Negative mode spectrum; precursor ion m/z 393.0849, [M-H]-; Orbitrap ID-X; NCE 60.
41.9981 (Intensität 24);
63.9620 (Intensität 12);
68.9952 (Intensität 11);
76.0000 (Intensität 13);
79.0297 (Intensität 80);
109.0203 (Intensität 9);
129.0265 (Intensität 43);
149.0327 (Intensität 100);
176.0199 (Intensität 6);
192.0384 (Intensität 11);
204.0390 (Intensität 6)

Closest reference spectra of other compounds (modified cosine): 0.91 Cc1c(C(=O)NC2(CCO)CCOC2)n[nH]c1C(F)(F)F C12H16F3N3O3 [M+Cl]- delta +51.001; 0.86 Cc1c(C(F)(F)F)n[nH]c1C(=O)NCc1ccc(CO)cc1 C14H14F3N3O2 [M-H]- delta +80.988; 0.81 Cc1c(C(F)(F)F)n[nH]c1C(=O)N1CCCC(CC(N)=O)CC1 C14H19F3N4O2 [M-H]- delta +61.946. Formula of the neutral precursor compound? C14H17F3N4O4S. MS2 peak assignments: 149.0327 C5H4F3N2-; 129.0265 C5H3F2N2-; 79.0297 C4H3N2-. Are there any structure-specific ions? 41.9981 = cyanate. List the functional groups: amide; sulfone; pyrazole; trifluoromethyl. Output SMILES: CNC(=O)C1CCS(=O)(=O)C12CN(C(=O)c1n[nH]c(C(F)(F)F)c1C)C2.
